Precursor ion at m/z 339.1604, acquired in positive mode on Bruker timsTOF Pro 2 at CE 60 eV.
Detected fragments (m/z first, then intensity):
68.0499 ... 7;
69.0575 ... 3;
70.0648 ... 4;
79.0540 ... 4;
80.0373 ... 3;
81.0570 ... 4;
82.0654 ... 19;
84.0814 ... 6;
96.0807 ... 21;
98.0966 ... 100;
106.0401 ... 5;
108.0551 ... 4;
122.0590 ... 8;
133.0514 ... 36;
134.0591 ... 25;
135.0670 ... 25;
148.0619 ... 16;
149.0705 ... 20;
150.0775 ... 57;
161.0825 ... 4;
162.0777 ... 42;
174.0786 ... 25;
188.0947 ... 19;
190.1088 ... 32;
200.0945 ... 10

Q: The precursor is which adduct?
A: [M+H]+
Q: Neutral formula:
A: C14H22N6O2S
Q: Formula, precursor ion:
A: C14H23N6O2S+
Q: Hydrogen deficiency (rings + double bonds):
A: 7
Q: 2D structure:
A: CCS(=O)(=O)N1CCC(CNc2ncnc3c2cnn3C)CC1
